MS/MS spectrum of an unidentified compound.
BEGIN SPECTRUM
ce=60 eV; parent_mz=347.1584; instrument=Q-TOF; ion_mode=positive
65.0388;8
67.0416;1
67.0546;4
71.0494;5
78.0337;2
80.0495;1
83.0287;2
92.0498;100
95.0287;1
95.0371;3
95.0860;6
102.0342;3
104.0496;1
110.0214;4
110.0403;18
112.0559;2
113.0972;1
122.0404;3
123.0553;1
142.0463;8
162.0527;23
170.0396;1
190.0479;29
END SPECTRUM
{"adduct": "[M+H]+", "formula": "C16H21F3N2O3", "smiles": "CCC1OCCCC1C(=O)NCc1cccnc1OCC(F)(F)F", "name": "2-ethyl-N-{[2-(2,2,2-trifluoroethoxy)pyridin-3-yl]methyl}oxane-3-carboxamide"}
